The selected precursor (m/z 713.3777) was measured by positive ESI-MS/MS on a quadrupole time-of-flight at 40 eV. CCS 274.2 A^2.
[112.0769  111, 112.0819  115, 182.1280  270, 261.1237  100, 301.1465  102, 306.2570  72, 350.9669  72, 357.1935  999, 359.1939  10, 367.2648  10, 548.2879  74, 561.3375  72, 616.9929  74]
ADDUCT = [2M+H]+
FORMULA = C19H24N4O3
FRAGMENTS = 357.1935 C19H25N4O3+, 261.1237 C14H17N2O3+, 182.1280 C9H16N3O+, 112.0769 C6H10NO+
SMILES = CN1CCOC(CNC(=O)c2ccc3c(c2)COC3)C1c1cncn1C
